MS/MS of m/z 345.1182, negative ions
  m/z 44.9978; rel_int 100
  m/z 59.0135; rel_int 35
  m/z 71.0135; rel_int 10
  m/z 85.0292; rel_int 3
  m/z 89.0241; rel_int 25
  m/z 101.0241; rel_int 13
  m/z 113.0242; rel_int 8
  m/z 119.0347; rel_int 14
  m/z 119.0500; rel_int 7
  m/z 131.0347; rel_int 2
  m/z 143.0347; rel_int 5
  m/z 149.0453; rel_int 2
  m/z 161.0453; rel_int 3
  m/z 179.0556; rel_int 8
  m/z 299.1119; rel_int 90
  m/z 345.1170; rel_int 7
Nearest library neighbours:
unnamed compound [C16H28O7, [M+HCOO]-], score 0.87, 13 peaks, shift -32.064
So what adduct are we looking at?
[M+HCOO]-
Composition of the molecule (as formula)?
C14H20O7
Assign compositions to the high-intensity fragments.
299.1119 C14H19O7-, 119.0347 C4H7O4-, 113.0242 C5H5O3-, 101.0241 C4H5O3-, 89.0241 C3H5O3-, 71.0135 C3H3O2-, 59.0135 C2H3O2-, 44.9978 CHO2-
What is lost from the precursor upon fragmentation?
CH2O2 (formic acid from the adduct) to 299.1119
Signature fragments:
113.0242 = hexuronic-acid or hexose ring fragment; 59.0135 = acetate or sugar cross-ring ion
Superclass/class:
Organooxygen compounds / Carbohydrates and carbohydrate conjugates
Functional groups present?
phenol; alcohol; glycoside; benzene ring
Compound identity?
Salidroside
What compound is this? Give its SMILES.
OCC1OC(OCCc2ccc(O)cc2)C(O)C(O)C1O
Literature-reported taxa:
Rhodiola rosea, Rhodiola sachalinensis, Rhodiola quadrifida, Rhodiola crenulata and 49 more
Instrument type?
Orbitrap ID-X
Energy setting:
NCE 15/20/60 merged
